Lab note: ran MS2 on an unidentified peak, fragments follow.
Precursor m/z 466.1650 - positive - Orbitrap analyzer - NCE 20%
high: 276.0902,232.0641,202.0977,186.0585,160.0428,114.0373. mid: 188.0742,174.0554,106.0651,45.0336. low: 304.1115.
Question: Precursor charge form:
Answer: [M+H]+
Question: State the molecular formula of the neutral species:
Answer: C21H27N3O7S
Question: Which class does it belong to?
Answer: Organoheterocyclic compounds > Lactams > Beta lactams
Question: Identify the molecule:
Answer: bacampicillin
Question: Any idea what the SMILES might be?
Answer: CCOC(=O)OC(C)OC(=O)C1N2C(=O)C(NC(=O)C(N)c3ccccc3)C2SC1(C)C
